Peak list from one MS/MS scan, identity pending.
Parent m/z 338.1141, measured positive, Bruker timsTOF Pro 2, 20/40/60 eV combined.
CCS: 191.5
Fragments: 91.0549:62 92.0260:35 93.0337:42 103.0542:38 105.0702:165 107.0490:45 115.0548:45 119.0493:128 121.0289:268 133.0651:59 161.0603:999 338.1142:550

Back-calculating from [M+H]+, 338.1141 - 1.0073 yields a neutral mass of 337.1068 Da.
Of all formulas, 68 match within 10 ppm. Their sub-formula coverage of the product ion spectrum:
C11H15N9O2S -0.4 ppm, 100%
C18H15N3O4 +1.7 ppm, 100%
C15H16FN3O5 -1.7 ppm, 100%
C16H20NO5P -3.2 ppm, 100%
Result: C18H15N3O4 (+1.7 ppm, RDBE 13). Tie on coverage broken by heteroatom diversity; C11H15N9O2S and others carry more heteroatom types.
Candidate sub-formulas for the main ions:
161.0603 C10H9O2+, loss of C8H7N3O2
133.0651 C9H9O+, loss of C9H7N3O3
121.0289 C7H5O2+, loss of C11H11N3O2
119.0493 C8H7O+, loss of C10H9N3O3
115.0548 C9H7+, loss of C9H9N3O4
107.0490 C7H7O+, loss of C11H9N3O3
105.0702 C8H9+, loss of C10H7N3O4
93.0337 C6H5O+, loss of C12H11N3O3
91.0549 C7H7+, loss of C11H9N3O4
Proposed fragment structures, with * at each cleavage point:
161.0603 *C(=O)c1ccc(OCC=C)cc1
133.0651 *c1ccc(OCC=C)cc1
121.0289 *Oc1ccc(C(*)=O)cc1
107.0490 *COc1ccc(*)cc1
Candidate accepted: c1cc(-c2noc(=O)[nH]2)ccc1NC(=O)c1ccc(OCC=C)cc1, C18H15N3O4.
